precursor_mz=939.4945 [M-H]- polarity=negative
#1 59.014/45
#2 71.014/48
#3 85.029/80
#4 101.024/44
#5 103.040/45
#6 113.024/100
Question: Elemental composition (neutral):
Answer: C48H76O18
Question: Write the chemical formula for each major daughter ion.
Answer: 113.024 C5H5O3-; 103.040 C4H7O3-; 85.029 C4H5O2-; 71.014 C3H3O2-; 59.014 C2H3O2-
Question: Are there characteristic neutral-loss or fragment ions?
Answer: 113.024 = hexuronic-acid or hexose ring fragment, 59.014 = acetate or sugar cross-ring ion
Question: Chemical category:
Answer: Terpene glycosides
Question: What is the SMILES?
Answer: O=C(O)C12CCC(C)C(C)C1C1=CCC3C4(C)CCC(OC5OC(CO)C(O)C(OC6OC(C)C(OC7OC(C)C(O)C(O)C7O)C(O)C6O)C5O)C(C)(C)C4CCC3(C)C1(C(=O)O)CC2
Question: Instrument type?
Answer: Orbitrap ID-X
Question: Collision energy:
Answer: stepped or merged NCE 20/30/60
